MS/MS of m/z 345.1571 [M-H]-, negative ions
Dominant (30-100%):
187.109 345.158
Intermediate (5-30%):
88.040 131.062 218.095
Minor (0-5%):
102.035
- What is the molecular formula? C17H22N4O4
- Main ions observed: 218.095 C11H12N3O2-; 187.109 C8H15N2O3-; 131.062 C8H7N2-; 88.040 C3H6NO2-
- Proper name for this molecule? 2-[({4-[2-(1H-indazol-1-yl)acetyl]morpholin-2-yl}methyl)(methyl)amino]acetic acid
- Any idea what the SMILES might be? CN(CC(=O)O)CC1CN(C(=O)Cn2ncc3ccccc32)CCO1
- Instrument: Bruker timsTOF Pro 2
- CE: stepped 20/40/60 eV
- CCS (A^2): 180.9
